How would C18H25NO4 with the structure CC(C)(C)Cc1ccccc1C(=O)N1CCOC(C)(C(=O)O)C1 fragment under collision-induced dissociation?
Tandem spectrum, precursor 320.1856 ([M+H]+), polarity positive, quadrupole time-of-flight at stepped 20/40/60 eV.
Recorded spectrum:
91.055   8 (C7H7+); 115.055   6; 117.070   4; 119.049   3 (C8H7O+); 128.062   4; 129.070   13 (C10H9+); 141.070   13 (C11H9+); 142.078   53 (C11H10+); 157.102   42 (C12H13+); 175.112   100 (C12H15O+); 274.180   7 (C17H24NO2+); 320.186   17 (C18H26NO4+)
